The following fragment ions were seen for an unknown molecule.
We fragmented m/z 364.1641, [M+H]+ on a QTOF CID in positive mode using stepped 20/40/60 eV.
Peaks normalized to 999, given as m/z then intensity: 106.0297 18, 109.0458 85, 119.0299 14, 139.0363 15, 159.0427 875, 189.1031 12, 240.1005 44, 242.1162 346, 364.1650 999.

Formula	C19H20F3N3O
Smiles	O=C(NC1CCN(Cc2cccc(C(F)(F)F)c2)CC1)c1ccncc1
Name	N-(1-{[3-(trifluoromethyl)phenyl]methyl}piperidin-4-yl)pyridine-4-carboxamide
